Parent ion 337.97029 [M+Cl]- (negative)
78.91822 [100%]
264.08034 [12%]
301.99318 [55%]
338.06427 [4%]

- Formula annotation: C13H10BrN3O
- Fragment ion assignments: 301.99318 C13H9BrN3O-; 78.91822 Br-
- SMILES: O=C(NN=Cc1ccncc1)c1ccccc1Br
- MS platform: Orbitrap ID-X
- CE: stepped or merged NCE 20/30/60
